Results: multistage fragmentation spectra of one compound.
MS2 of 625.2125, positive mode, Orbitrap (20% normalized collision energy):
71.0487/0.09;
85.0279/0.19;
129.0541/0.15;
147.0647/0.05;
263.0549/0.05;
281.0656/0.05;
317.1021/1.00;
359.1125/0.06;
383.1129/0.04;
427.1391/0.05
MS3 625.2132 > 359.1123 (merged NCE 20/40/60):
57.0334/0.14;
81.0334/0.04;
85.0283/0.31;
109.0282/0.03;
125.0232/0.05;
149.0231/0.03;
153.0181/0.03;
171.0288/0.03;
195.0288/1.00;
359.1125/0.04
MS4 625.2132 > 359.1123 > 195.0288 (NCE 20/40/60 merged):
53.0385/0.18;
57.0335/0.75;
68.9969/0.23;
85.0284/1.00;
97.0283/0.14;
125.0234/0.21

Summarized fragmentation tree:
C29H37O15+ -(C10H18O8)-> C19H19O7+ -(C10H12O2)-> C9H7O5+
- Which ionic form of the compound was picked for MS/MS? [M+H]+
- Determine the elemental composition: C29H36O15
- Name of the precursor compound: Methyl hesperidin
- Proposed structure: COc1ccc(C2CC(=O)c3c(O)cc(OC4OC(COC5OC(C)C(O)C(O)C5O)C(O)C(O)C4O)cc3O2)cc1OC
